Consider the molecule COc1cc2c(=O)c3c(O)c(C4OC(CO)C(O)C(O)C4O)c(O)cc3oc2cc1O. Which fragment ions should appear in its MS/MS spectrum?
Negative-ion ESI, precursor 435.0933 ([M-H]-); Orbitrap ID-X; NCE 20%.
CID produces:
435.093 100 C20H19O11-
315.051 73 C16H11O7-
345.061 18 C17H13O8-
417.083 2 C20H17O10-
